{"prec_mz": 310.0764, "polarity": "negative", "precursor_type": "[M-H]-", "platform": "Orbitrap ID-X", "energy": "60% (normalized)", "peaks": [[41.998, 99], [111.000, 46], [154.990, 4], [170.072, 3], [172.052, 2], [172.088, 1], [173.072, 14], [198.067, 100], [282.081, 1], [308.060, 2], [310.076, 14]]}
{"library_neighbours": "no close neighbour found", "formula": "C17H14ClN3O", "fragments": "198.067 C11H8N3O-; 111.000 C6H4Cl-; 41.998 CNO-", "diagnostic_ions": "41.998 = cyanate", "groups": "amide, benzene ring, aryl chloride", "smiles": "c1c(NC(=O)c2ccc(Cl)cc2)ccc2nc(C)c(C)nc12"}
